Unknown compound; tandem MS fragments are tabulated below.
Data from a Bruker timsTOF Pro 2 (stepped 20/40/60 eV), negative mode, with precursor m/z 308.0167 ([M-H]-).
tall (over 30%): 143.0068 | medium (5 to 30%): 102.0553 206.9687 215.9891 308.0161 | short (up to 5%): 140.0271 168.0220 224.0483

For [M-H]- the neutral molecule weighs 308.0167 + 1.0073 = 309.0240.
Entry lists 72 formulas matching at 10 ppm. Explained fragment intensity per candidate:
C11H13ClFNO4S +0.6 ppm, 100%
C12H11N3O3S2 -0.7 ppm, 100%
C7H12ClN7OS2 +2.1 ppm, 100%
C9H9F2N3O5S +2.8 ppm, 100%
C13H12NO4PS +4.9 ppm, 100%
C11H13ClFNO4S or C12H11N3O3S2? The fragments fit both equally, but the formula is C11H13ClFNO4S (+0.6 ppm, RDBE 5).
Can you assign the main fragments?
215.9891 C8H7ClNO2S-, loss of C3H5FO2
206.9687 C7H5ClFO2S-, loss of C4H7NO2
143.0068 C7H5ClF-, loss of C4H7NO4S
102.0553 C4H8NO2-, loss of C7H4ClFO2S
Fragment-to-structure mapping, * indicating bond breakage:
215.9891 *c1cccc(Cl)c1CS(=O)(=O)N(*)C
206.9687 *S(=O)(=O)Cc1c(F)cccc1Cl
143.0068 *Cc1c(F)cccc1Cl
102.0553 *N(C)C(C)C(=O)O
Top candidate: 2-[N-methyl(2-chloro-6-fluorophenyl)methanesulfonamido]propanoic acid, C11H13ClFNO4S, SMILES CC(C(=O)O)N(C)S(=O)(=O)Cc1c(F)cccc1Cl
